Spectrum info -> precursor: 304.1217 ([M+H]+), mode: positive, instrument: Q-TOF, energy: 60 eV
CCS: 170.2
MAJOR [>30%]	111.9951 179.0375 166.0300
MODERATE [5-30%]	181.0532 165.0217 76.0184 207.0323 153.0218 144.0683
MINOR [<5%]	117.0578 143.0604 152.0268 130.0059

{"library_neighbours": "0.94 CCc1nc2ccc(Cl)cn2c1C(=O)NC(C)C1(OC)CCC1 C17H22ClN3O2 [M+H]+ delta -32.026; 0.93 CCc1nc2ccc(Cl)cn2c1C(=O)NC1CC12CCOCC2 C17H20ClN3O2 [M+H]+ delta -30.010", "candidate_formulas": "C16H18ClN3O (+1.9 ppm), C8H16F3N5O4 (-3.3 ppm), C17H21NS2 (+9.5 ppm); 38 CHNOPSFCl formulas within 10 ppm", "formula": "C16H18ClN3O", "fragments": "181.0532 C9H10ClN2+, 179.0375 C9H8ClN2+, 165.0217 C8H6ClN2+", "smiles": "CCc1nc2ccc(Cl)cn2c1C(=O)N1C2CCC1CC2"}
